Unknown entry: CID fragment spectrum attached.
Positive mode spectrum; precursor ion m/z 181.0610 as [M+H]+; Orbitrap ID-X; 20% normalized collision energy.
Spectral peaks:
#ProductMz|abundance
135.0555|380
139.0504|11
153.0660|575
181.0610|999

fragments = 153.0660 C7H9N2O2+; 135.0555 C7H7N2O+
neutral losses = CO (carbon monoxide) to 153.0660, CH2O2 (formic acid (or H2O + CO)) to 135.0555
formula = C8H8N2O3
name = 5-acetamidopyridine-2-carboxylic acid
smiles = N(C(C)=O)c1ccc(C(=O)O)nc1
